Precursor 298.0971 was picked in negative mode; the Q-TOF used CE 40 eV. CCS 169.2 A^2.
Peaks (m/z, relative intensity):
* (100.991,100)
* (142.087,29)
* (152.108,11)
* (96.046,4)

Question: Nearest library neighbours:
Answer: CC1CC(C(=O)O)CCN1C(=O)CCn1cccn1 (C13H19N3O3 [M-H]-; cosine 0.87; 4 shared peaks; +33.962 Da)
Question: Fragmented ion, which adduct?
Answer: [M-H]-
Question: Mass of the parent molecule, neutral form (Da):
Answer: 299.1037
Question: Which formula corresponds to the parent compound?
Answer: C13H18ClN3O3
Question: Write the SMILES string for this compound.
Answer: CC1CCC(C(=O)O)CN1C(=O)CCn1cc(Cl)cn1
Question: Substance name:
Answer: 1-[3-(4-chloro-1H-pyrazol-1-yl)propanoyl]-6-methylpiperidine-3-carboxylic acid
